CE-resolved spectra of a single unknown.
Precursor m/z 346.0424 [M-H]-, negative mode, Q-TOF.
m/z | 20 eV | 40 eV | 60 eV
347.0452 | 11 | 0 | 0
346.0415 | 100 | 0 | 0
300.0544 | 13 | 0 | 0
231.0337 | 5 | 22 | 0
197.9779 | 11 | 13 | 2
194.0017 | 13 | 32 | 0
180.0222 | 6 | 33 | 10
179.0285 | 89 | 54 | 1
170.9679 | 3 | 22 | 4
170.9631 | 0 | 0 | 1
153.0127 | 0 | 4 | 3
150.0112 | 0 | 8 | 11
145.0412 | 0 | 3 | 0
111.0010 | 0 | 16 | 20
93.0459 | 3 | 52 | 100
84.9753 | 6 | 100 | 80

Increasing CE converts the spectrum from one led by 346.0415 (C16H13ClN3O2S-) to one led by 93.0459 (C5H5N2-).
Suggest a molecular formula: C16H14ClN3O2S. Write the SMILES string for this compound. O=C(Nc1ccncc1)C1CSCN1C(=O)c1ccc(Cl)cc1.
